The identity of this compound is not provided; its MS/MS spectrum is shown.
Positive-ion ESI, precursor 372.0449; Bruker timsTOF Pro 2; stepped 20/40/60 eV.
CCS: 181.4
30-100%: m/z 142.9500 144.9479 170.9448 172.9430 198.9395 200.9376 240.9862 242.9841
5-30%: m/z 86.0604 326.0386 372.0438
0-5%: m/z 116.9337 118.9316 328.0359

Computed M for [M+H]+: 372.0449 - 1.0073 = 371.0376
Elemental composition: C15H18BrNO5, +2.1 ppm, RDBE 7.
My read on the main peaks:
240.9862 C10H10BrO2+, loss of C5H9NO3
198.9395 C7H4BrO2+, loss of C8H15NO3
170.9448 C6H4BrO+, loss of C9H15NO4
142.9500 C5H4Br+, loss of C10H15NO5
86.0604 C4H8NO+, loss of C11H11BrO4
Substructure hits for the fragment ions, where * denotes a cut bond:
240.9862 *C(=O)c1cc(Br)cc(OC(C)C)c1
198.9395 *Oc1cc(Br)cc(C(*)=O)c1
170.9448 *Oc1cc(*)cc(Br)c1
86.0604 *C1COCCN1*
Match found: C15H18BrNO5 / CC(C)Oc1cc(Br)cc(C(=O)N2CCOCC2C(=O)O)c1
